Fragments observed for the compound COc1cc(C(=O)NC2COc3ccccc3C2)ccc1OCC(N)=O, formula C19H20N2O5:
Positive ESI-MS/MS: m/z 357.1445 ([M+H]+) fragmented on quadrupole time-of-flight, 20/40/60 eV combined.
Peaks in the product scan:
+ (up to 5%) at m/z 108.0208 / 150.0553 [C8H8NO2+].
++ (5 to 30%) at m/z 77.0389 [C6H5+] / 105.0702 [C8H9+] / 123.0443 [C7H7O2+] / 133.0651 [C9H9O+] / 357.1455 [C19H21N2O5+].
+++ (over 30%) at m/z 151.0394 [C8H7O3+] / 208.0610 [C10H10NO4+].
CCS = 190.3
